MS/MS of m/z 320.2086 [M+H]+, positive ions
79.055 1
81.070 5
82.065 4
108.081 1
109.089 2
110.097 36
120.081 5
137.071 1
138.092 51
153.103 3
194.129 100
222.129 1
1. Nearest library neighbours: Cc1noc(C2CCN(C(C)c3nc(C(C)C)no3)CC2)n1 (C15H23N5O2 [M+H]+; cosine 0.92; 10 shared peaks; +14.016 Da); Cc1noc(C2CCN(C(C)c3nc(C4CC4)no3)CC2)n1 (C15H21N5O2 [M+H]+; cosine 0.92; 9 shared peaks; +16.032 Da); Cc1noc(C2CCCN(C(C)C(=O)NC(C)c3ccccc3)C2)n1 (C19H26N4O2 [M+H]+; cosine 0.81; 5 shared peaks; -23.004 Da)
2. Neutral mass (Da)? 319.2008
3. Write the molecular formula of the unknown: C16H25N5O2
4. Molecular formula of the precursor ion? C16H26N5O2+
5. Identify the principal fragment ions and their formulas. 194.129 C10H16N3O+, 138.092 C8H12NO+, 110.097 C7H12N+
6. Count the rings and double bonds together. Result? 7
7. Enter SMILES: Cc1noc(C2CCN(C(C)c3nc(C(C)(C)C)no3)CC2)n1
8. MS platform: Bruker timsTOF Pro 2
9. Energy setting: 40 eV
10. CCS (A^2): 178.6
